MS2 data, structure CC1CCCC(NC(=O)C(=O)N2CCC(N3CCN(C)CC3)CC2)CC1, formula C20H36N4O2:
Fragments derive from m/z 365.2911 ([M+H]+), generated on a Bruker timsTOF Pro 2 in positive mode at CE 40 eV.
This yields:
365.2911: 75
282.2175: 22
255.1818: 32
172.1086: 14
155.0821: 23
113.1077: 17
111.1174: 12
110.0603: 62
101.1076: 100
84.0809: 84
69.0701: 15
67.0544: 11
